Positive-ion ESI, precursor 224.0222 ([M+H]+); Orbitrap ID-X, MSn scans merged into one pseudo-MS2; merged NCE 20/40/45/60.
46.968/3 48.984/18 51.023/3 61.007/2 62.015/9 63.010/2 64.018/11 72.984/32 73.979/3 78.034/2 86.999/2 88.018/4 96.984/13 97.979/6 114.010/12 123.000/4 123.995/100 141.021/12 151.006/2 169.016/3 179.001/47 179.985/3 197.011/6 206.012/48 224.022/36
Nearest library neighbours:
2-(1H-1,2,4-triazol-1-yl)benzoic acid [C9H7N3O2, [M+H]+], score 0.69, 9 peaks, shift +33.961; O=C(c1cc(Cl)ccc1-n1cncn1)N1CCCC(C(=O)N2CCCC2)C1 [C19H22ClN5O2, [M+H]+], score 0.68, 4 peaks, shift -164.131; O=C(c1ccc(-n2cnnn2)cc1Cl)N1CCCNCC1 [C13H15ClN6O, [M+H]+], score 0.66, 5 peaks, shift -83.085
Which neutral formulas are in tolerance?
C9H6ClN3O2 (+0.3 ppm), C6H9NO6S (-0.6 ppm), C5H7FN3O4P (-4.0 ppm), C5H4F3N5S (+4.4 ppm); 7 CHNOPSFCl formulas within 5 ppm
Which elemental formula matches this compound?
C9H6ClN3O2
Q: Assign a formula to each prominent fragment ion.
206.012 C9H5ClN3O+; 123.000 C7H4Cl+
Which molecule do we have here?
5-CHLORO-2-(1H-1,2,4-TRIAZOL-1-YL)BENZOIC ACID
What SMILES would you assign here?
O=C(O)c1cc(Cl)ccc1-n1cncn1
